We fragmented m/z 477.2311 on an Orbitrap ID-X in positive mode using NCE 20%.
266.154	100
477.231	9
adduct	[M+H]+
formula	C29H33ClN2O2
fragments	266.154 C18H20NO+
class	Diphenylmethanes
smiles	CN(C)C(=O)C(CCN1CCC(O)(c2ccc(Cl)cc2)CC1)(c1ccccc1)c1ccccc1
name	loperamide
